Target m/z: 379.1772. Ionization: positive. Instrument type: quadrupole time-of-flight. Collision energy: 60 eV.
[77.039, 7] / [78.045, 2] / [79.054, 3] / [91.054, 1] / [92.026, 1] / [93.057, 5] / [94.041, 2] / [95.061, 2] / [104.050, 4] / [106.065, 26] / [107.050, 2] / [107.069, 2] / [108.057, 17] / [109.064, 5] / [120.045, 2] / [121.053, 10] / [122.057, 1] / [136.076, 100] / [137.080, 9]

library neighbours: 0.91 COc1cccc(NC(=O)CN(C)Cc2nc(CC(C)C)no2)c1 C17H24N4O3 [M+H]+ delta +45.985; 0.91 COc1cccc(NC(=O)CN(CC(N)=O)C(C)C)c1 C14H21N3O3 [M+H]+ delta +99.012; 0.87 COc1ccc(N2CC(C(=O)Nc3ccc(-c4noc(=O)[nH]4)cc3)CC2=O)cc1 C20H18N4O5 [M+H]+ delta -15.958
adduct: [M+H]+
formula: C21H22N4O3
fragments: 136.076 C8H10NO+, 108.057 C5H6N3+, 106.065 C7H8N+, 93.057 C6H7N+, 77.039 C6H5+
diagnostic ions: 77.039 = phenyl
smiles: COc1cccc(NC(=O)CN(Cc2nc(C3CC3)no2)c2ccccc2)c1
